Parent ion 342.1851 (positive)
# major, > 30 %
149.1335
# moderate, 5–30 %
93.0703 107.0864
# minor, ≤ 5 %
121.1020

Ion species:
[M+H]+
From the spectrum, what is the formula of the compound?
C16H27N3O3S
Which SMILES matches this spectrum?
CC12CC3CC(C1)CC(C(=O)N1CCN(S(N)(=O)=O)CC1)(C3)C2
Which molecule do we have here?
4-(3-methyladamantane-1-carbonyl)piperazine-1-sulfonamide
Which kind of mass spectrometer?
Bruker timsTOF Pro 2
Which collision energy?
40 eV
CCS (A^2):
179.1
